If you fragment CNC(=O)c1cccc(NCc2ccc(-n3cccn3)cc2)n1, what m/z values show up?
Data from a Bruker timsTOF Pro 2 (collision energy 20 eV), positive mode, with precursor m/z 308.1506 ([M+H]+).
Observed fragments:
308.151 69 C17H18N5O+
290.141 10 C17H16N5+
277.110 6 C16H13N4O+
249.115 5 C15H13N4+
240.114 8 C14H14N3O+
164.082 9 C8H10N3O+
157.077 100 C10H9N2+
145.077 4 C9H9N2+
